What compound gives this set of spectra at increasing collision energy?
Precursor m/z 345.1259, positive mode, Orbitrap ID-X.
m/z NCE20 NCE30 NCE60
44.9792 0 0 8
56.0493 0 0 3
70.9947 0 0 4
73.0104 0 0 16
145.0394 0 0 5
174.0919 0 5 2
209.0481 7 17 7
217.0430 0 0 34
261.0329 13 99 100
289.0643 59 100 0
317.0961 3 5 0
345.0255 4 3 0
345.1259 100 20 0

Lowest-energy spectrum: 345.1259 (C18H21N2O3S+) on top. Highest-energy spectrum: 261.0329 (C12H9N2O3S+) on top.
- Anyone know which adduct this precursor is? [M+H]+
- Formula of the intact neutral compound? C18H20N2O3S
- SMILES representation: c1(C#N)cc(-c2nc(C)c(C(=O)OCC)s2)ccc1OCCCC
- Proposed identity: ethyl 2-(4-butoxy-3-cyanophenyl)-4-methylthiazole-5-carboxylate
